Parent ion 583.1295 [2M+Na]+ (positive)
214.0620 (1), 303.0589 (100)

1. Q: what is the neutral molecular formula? C13H16N2OS2
2. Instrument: Bruker timsTOF Pro 2
3. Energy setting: stepped 20/40/60 eV
4. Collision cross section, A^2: 234.2
